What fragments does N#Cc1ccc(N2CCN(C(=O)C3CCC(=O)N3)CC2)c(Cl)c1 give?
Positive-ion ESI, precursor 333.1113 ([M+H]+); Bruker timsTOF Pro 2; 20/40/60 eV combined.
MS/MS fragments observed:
222.080 = 100 = C11H13ClN3+
333.113 = 71 = C16H18ClN4O2+
84.045 = 61 = C4H6NO+
159.092 = 34 = C10H11N2+
191.107 = 29
91.055 = 26
147.081 = 18
179.037 = 16 = C9H8ClN2+
131.061 = 12 = C8H7N2+
163.112 = 11
145.028 = 8
148.090 = 7
CCS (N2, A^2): 186.4
